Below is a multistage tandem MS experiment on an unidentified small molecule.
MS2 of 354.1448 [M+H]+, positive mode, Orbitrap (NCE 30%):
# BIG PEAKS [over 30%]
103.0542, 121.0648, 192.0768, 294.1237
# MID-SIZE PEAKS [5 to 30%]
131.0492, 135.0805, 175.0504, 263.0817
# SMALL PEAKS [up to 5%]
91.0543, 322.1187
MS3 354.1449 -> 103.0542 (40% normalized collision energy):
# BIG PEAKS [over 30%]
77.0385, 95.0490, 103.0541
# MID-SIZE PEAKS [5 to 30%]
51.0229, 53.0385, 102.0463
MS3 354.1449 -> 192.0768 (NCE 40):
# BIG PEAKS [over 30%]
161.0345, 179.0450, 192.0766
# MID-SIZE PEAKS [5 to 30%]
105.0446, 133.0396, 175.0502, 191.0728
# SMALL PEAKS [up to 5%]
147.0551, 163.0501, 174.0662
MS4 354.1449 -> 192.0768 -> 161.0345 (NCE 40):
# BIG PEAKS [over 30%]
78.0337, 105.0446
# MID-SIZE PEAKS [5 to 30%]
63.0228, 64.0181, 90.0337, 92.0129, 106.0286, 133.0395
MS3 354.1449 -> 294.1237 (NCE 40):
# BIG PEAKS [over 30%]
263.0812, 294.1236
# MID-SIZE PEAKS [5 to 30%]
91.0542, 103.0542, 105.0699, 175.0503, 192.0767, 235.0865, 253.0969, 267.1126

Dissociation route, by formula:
C19H20N3O4+ -(C11H13N3O4)-> C8H7+
C19H20N3O4+ -(C10H10O2)-> C9H10N3O2+ -(CH5N)-> C8H5N2O2+
C19H20N3O4+ -(C2H4O2)-> C17H16N3O2+
1. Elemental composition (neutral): C19H19N3O4
2. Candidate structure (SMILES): COC(=O)C(Cc1ccccc1)NC(=O)c1cc(C)nc2onc(C)c12
